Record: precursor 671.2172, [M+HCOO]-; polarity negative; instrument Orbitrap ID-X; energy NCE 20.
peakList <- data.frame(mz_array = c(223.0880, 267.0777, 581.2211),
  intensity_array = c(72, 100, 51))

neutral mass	626.2188
formula	C31H32F2N4O8
smiles	CC(=O)NCC1CN(c2ccc(OCC3(O)CCN(c4cc5c(cc4F)c(=O)c(C(=O)O)cn5C4CC4)CC3)c(F)c2)C(=O)O1
